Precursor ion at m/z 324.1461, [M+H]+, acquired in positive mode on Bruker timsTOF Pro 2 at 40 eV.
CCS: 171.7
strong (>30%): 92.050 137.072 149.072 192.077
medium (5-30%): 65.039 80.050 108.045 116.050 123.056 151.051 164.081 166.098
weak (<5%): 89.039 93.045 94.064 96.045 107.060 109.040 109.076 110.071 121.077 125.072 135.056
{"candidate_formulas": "C14H26FNO2S2 (-0.2 ppm), C17H17N5O2 (+1.9 ppm), C14H21ClF3N3 (+3.8 ppm), C9H21F4N5OS (-4.6 ppm), C8H20F3N5O5 (-8.8 ppm); 34 CHNOPSFCl formulas within 10 ppm", "formula": "C17H17N5O2", "smiles": "Cn1cnc2c(c1=O)CCN(C(=O)NCc1ccc(C#N)cc1)C2"}
